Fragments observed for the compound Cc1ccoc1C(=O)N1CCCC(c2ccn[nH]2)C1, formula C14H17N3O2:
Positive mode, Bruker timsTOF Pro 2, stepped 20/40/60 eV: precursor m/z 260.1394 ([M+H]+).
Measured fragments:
81.043 (111) 107.061 (27) 109.029 (675) 133.076 (84) 135.092 (115) 161.071 (121) 178.098 (999) 260.140 (309)
